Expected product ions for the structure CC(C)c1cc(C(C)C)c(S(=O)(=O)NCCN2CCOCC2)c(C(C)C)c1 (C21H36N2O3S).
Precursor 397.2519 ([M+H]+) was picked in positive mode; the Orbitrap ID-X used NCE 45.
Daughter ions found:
(70.065, 7) C4H8N+ | (91.054, 25) C7H7+ | (100.076, 78) C5H10NO+ | (105.070, 14) | (114.091, 100) C6H12NO+ | (119.085, 21) | (133.101, 19) | (149.042, 12) | (161.133, 8) C12H17+ | (175.148, 43) | (189.074, 18) | (203.180, 10) C15H23+ | (232.128, 11) | (249.131, 13) C15H21OS+ | (267.142, 29) C15H23O2S+ | (397.252, 26) C21H37N2O3S+
